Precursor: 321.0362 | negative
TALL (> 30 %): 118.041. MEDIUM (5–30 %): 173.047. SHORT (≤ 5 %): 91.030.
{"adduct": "[M-H]-", "formula": "C14H9ClF2N4O", "fragments": "173.047 C8H5N4O-; 118.041 C6H4N3-", "smiles": "O=C(NCc1nnc2ccccn12)c1cc(F)c(F)cc1Cl", "name": "2-chloro-4,5-difluoro-N-({[1,2,4]triazolo[4,3-a]pyridin-3-yl}methyl)benzamide", "instrument": "Bruker timsTOF Pro 2", "collision_energy": "40 eV", "ccs": "166.8"}
